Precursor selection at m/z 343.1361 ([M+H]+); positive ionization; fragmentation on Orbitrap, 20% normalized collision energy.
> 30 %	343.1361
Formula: C18H16F2N4O
Rdbe: 12
